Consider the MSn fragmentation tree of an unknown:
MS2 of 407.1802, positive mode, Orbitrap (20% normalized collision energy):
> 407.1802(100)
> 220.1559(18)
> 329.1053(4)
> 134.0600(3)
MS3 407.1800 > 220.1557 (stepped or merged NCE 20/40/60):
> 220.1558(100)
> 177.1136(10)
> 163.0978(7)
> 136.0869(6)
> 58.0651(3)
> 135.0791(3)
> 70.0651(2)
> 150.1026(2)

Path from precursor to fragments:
C19H22F3N6O+ -(C8H4F3NO)-> C11H18N5+
Adduct: [M+H]+
Proposed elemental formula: C19H21F3N6O
Enter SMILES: CC1CN=C2C=C(N3CCN(C(=O)Nc4ccc(C(F)(F)F)cc4)CC3)N=CN21
Name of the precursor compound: 4-{3-METHYL-2H,3H-IMIDAZO[1,2-C]PYRIMIDIN-7-YL}-N-[4-(TRIFLUOROMETHYL)PHENYL]PIPERAZINE-1-CARBOXAMIDE
